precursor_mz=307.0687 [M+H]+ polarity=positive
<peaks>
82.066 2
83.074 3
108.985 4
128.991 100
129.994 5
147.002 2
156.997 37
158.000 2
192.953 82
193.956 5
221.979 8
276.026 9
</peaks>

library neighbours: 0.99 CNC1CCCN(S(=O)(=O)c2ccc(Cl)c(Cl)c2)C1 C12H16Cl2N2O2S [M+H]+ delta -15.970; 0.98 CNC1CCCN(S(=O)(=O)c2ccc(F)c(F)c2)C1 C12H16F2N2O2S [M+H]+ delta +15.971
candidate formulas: C16H13F2O2P (-2.3 ppm), C12H16ClFN2O2S (+3.0 ppm), C10H20Cl2O6 (-7.4 ppm), C8H12FN6O4P (-9.0 ppm); 76 CHNOPSFCl formulas within 10 ppm
formula: C12H16ClFN2O2S
smiles: CNC1CCCN(S(=O)(=O)c2ccc(F)c(Cl)c2)C1
instrument: Bruker timsTOF Pro 2
collision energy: 40 eV
ccs: 165.5
